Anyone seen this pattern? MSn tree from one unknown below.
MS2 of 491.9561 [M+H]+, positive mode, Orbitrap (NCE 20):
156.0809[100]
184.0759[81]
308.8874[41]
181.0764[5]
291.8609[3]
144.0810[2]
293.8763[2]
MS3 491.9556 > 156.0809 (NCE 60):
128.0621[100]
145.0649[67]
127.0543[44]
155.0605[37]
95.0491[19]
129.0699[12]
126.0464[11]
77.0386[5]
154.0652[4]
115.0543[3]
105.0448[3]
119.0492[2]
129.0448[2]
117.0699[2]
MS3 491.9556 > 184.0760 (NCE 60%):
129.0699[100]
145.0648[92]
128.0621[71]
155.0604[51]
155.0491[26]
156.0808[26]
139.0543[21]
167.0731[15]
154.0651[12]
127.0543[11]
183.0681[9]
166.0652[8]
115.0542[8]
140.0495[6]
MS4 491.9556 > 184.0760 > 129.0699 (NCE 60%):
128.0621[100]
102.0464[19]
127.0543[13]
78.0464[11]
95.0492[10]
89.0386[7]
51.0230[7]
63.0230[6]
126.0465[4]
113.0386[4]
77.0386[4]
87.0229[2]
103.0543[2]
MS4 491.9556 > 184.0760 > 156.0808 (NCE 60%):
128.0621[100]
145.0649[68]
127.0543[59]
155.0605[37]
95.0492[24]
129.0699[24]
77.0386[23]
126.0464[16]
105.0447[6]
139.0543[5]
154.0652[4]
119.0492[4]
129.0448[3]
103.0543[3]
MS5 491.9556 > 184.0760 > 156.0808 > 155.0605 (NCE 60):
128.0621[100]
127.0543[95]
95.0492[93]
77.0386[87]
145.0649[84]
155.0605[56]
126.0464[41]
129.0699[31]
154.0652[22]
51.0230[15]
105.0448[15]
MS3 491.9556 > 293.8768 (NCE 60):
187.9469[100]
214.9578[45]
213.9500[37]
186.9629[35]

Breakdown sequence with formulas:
C19H16Br2N3O3+ -(C8H6Br2N2O3)-> C11H10N+
C19H16Br2N3O3+ -(C7H6Br2N2O2)-> C12H10NO+ -(C2HNO)-> C10H9+
C19H16Br2N3O3+ -(C7H6Br2N2O2)-> C12H10NO+ -(CO)-> C11H10N+
C19H16Br2N3O3+ -(C12H10N2O)-> C7H6Br2NO2+
Formula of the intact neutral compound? C19H15Br2N3O3
Q: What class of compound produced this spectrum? Benzenoids > Naphthalenes
Suggested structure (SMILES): O=C(CNc1ccc2ccccc2c1)NN=Cc1cc(Br)c(O)c(Br)c1O
